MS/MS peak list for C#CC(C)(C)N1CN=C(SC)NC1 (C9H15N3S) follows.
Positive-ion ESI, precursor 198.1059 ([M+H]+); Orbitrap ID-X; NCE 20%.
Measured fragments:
[103.0322,100]; [61.0105,39]; [96.0806,8]
